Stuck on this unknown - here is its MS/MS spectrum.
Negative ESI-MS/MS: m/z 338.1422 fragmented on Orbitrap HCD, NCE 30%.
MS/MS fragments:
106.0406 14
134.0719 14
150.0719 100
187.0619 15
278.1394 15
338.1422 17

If [M-H]- is correct, the neutral compound is 338.1422 + 1.0073 = 339.1495 Da.
A 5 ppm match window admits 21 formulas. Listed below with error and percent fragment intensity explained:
C18H18FN5O -0.2 ppm, 100%
C10H20ClF2N9 -1.0 ppm, 90%
C10H22FN7O3S +1.7 ppm, 91%
C13H18F5N5 +3.7 ppm, 91%
C18H18FN5O accounts for the largest share of fragment intensity and is selected (-0.2 ppm, RDBE 12).
Assigned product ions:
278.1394 C16H16N5-, loss of C2HFO
187.0619 C9H7N4O-, loss of C9H10FN
150.0719 C9H9FN-, loss of C9H8N4O
106.0406 C5H4N3-, loss of C13H13FN2O
Candidate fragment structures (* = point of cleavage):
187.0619 *C(=O)c1cn(C)nc1-c1cnn(C)c1
150.0719 *Nc1ccc(F)c(C2CC2)c1
Spectrum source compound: Cn1cc(-c2nn(C)cc2C(=O)Nc2ccc(F)c(C3CC3)c2)cn1, C18H18FN5O.
